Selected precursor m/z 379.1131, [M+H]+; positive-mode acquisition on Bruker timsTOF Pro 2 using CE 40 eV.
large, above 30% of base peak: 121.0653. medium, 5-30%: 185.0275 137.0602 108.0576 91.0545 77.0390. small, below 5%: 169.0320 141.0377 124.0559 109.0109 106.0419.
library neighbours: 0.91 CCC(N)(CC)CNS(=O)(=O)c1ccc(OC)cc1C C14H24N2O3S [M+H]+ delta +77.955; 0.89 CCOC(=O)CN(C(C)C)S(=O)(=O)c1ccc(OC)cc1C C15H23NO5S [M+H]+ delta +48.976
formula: C18H19FN2O4S
precursor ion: C18H20FN2O4S+
fragments: 121.0653 C8H9O+; 91.0545 C7H7+; 77.0390 C6H5+
smiles: COc1ccc(S(=O)(=O)NC2CCN(c3ccccc3F)C2=O)c(C)c1
